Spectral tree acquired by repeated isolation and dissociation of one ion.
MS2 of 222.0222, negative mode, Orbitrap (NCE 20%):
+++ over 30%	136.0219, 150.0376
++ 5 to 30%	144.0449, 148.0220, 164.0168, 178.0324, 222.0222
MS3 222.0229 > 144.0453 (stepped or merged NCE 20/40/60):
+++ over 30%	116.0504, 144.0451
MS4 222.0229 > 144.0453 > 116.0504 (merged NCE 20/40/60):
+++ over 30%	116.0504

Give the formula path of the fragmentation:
C10H8NO3S- -(CH2O2S)-> C9H6NO- -(CO)-> C8H6N-
Adduct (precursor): [M-H]-. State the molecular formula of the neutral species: C10H9NO3S. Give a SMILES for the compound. O=C(O)CN1C(=O)CSc2ccccc21.
